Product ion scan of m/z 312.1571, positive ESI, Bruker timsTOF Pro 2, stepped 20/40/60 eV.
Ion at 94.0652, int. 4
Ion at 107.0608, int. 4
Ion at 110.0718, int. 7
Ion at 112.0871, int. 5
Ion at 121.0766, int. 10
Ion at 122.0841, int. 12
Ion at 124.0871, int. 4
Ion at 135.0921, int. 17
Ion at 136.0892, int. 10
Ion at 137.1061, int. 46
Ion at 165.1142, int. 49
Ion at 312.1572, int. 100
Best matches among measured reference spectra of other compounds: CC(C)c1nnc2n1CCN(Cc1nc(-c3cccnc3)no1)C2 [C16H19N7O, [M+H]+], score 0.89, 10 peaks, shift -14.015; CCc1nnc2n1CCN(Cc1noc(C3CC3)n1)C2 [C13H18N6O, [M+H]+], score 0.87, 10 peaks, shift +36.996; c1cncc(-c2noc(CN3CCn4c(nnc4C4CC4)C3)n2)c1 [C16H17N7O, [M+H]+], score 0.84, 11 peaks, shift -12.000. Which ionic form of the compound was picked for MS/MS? [M+H]+. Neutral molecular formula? C15H17N7O. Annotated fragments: 165.1142 C8H13N4+; 136.0892 C7H10N3+; 124.0871 C6H10N3+; 122.0841 C7H10N2+; 121.0766 C7H9N2+; 112.0871 C5H10N3+; 110.0718 C5H8N3+; 107.0608 C6H7N2+. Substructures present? tertiary amine, pyridine. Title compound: 3-[5-({3-ethyl-5H,6H,7H,8H-[1,2,4]triazolo[4,3-a]pyrazin-7-yl}methyl)-1,2,4-oxadiazol-3-yl]pyridine. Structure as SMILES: CCc1nnc2n1CCN(Cc1nc(-c3cccnc3)no1)C2.
